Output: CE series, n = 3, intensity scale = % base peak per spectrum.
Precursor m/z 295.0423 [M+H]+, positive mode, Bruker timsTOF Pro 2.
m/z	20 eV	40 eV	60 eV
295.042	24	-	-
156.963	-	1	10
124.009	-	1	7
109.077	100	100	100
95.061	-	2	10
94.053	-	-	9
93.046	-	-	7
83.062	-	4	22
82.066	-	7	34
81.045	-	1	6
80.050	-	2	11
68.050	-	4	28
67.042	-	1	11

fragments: 156.963 C5H2ClN2S+; 109.077 C6H9N2+; 95.061 C5H7N2+; 80.050 C5H6N+
formula: C12H11ClN4OS
smiles: CC(c1cnn(C)c1)c1nc(-c2ccsc2Cl)no1
